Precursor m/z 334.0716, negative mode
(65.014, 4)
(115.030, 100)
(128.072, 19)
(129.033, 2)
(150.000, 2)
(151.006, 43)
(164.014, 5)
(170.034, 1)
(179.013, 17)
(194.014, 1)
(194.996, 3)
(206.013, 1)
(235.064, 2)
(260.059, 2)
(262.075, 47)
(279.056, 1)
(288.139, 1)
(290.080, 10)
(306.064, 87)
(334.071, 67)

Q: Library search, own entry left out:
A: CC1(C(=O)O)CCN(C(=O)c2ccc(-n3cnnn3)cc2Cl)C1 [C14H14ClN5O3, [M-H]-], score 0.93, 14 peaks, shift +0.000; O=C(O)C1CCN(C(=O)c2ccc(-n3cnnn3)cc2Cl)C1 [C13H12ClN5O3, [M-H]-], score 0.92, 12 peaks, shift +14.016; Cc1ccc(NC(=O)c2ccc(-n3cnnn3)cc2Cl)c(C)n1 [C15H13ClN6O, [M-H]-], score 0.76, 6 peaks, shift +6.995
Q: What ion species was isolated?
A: [M-H]-
Q: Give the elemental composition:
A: C14H14ClN5O3
Q: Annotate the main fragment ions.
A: 290.080 C13H13ClN5O-, 179.013 C7H4ClN4-, 128.072 C6H10NO2-
Q: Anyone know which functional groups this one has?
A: carboxylic acid, amide, benzene ring, piperidine, aryl chloride
Q: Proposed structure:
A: O=C(O)C1CCCN(C(=O)c2ccc(-n3cnnn3)cc2Cl)C1
Q: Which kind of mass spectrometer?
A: Bruker timsTOF Pro 2
Q: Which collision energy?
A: 20/40/60 eV combined
Q: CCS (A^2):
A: 178.5
